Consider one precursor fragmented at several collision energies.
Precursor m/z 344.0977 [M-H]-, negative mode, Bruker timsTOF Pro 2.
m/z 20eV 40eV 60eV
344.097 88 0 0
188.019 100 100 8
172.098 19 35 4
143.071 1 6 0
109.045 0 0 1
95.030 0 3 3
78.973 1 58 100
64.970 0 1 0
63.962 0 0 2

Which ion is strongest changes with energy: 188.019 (C7H7FNO2S-) at the low end, 78.973 (HNO2S-) at the high end.
Product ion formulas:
188.019 C7H7FNO2S-; 172.098 C8H14NO3-; 78.973 HNO2S-
Elemental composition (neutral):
C15H20FNO5S
SMILES:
O=C(O)C(CNS(=O)(=O)Cc1cccc(F)c1)C1CCOCC1
